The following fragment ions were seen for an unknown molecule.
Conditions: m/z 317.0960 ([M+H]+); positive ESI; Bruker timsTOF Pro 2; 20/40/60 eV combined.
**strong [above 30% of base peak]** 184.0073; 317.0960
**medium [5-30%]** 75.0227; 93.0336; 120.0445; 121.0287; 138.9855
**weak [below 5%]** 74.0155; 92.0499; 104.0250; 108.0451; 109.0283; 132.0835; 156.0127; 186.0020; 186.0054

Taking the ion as [M+H]+, the neutral mass is 317.0960 - 1.0073 = 316.0887 Da.
10 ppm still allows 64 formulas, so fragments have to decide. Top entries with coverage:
C9H16N8OS2 -0.4 ppm, 100%
C16H16N2O3S +1.8 ppm, 100%
C13H17FN2O4S -1.8 ppm, 99%
C12H15F2N4O2P -4.3 ppm, 100%
C11H17ClN6OS +4.5 ppm, 99%
No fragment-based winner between C16H16N2O3S and C9H16N8OS2; C16H16N2O3S is assigned (+1.8 ppm, RDBE 10).
Fragment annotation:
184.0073 C7H6NO3S+, loss of C9H11N
156.0127 C6H6NO2S+, loss of C10H11NO
138.9855 C6H3O2S+, loss of C10H14N2O
120.0445 C7H6NO+, loss of C9H11NO2S
92.0499 C6H6N+, loss of C10H11NO3S
75.0227 C6H3+, loss of C10H14N2O3S
74.0155 C6H2+, loss of C10H15N2O3S
Parts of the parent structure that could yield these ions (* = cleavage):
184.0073 *C(=O)c1ccc(S(N)(=O)=O)cc1
156.0127 *c1ccc(S(N)(=O)=O)cc1
138.9855 *c1ccc(S(*)(=O)=O)cc1
The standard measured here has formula C16H16N2O3S and structure CC1CN(C(=O)c2ccc(S(N)(=O)=O)cc2)c2ccccc21.
